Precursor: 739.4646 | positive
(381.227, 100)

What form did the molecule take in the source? [2M+Na]+. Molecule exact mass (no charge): 358.2369. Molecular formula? C20H30N4O2. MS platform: Bruker timsTOF Pro 2. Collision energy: 40 eV. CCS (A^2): 280.0.
